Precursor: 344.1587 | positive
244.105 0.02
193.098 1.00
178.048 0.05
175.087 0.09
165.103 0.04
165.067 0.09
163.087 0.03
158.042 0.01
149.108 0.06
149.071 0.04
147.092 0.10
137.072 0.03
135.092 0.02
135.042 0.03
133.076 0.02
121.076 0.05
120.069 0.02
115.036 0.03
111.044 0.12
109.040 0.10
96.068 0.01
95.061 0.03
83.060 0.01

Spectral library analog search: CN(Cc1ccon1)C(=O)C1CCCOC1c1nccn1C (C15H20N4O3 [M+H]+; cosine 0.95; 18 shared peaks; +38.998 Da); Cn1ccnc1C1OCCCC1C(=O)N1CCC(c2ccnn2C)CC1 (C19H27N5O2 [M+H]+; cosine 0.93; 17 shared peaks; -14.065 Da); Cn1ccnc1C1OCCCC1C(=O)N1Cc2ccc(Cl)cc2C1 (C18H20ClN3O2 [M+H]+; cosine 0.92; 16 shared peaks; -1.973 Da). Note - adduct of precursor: [M+H]+. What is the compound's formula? C16H20F3N3O2. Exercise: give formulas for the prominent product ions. 193.098 C10H13N2O2+, 165.067 C8H9N2O2+, 149.108 C9H13N2+, 111.044 C6H7O2+, 109.040 C5H5N2O+. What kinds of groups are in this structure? amide; imidazole; trifluoromethyl. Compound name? 1-[(2R,3R)-2-(1-methyl-1H-imidazol-2-yl)oxane-3-carbonyl]-4-(trifluoromethyl)-1,2,3,6-tetrahydropyridine. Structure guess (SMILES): FC(F)(F)C1=CCN(C(=O)C2CCCOC2c2nccn2C)CC1. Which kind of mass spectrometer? Bruker timsTOF Pro 2. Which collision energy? 40 eV. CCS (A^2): 173.9.
